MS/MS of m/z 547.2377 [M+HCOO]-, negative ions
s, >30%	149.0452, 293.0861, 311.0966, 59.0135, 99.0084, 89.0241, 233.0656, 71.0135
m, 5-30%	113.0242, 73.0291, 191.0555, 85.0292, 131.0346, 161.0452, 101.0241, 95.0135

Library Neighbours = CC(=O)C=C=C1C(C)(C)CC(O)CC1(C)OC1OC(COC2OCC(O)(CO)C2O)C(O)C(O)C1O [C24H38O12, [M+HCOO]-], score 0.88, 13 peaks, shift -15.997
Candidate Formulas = C21H30N10O5 (-1.1 ppm), C14H32F6N10OS (+1.9 ppm), C22H40F2O8S (-3.4 ppm), C24H38O11 (-3.8 ppm), C15H34F4N6O8 (+4.1 ppm); 121 CHNOPSFCl formulas within 5 ppm
Formula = C24H38O11
Precursor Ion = C25H39O13-
Class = Fatty Acyls / Fatty acyl glycosides
Smiles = CC1=CC(=O)CC(C)(C)C1C=CC(C)OC1OC(CO)C(O)C(O)C1OC1OCC(O)(CO)C1O
Name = Salvionoside B
Main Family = Fabaceae
Instrument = Orbitrap ID-X
Collision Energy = stepped or merged NCE 15/20/60
